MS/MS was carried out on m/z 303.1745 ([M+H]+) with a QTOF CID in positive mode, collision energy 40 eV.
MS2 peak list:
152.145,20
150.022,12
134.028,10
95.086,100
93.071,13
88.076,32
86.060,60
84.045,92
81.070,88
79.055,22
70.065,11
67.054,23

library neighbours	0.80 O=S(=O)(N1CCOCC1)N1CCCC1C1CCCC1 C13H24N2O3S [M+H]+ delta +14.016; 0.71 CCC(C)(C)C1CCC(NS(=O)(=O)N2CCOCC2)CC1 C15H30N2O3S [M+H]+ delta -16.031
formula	C14H26N2O3S
diagnostic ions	70.065 = pyrrolinium (proline/pyrrolidine immonium)
name	4-[(2-cyclohexylpyrrolidin-1-yl)sulfonyl]morpholine
smiles	O=S(=O)(N1CCOCC1)N1CCCC1C1CCCCC1
